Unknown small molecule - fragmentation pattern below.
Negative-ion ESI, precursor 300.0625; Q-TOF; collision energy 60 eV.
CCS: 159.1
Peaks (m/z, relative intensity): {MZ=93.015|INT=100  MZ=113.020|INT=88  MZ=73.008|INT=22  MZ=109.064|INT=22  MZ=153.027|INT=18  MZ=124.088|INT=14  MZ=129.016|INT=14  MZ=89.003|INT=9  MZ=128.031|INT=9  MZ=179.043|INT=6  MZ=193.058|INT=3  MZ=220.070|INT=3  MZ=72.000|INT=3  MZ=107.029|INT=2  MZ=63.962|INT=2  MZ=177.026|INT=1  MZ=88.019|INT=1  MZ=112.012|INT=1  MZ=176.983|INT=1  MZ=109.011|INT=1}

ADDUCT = [M-H]-
FORMULA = C12H13F2N3O2S
SMILES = Cc1nn(C)c(NS(=O)(=O)c2cc(F)cc(F)c2)c1C
